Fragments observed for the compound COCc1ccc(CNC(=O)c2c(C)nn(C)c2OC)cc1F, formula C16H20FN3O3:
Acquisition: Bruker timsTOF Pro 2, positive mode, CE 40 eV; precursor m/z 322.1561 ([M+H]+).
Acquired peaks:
109.046 9 = C7H6F+; 119.047 8; 121.050 7; 122.056 8; 123.061 21 = C8H8F+; 127.087 96 = C6H11N2O+; 138.043 27 = C6H6N2O2+; 138.072 8 = C8H9FN+; 139.051 9; 153.066 100 = C7H9N2O2+; 153.071 17 = C9H10FO+; 156.039 7
CCS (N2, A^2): 173.8
